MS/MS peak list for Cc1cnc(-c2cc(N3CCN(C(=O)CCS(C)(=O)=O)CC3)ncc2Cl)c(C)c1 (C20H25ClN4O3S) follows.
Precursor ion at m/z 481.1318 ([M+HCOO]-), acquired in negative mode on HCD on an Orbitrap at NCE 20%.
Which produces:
Major at m/z 44.9978.
Moderate at m/z 368.9691 267.0294 78.9855 [CH3O2S-].
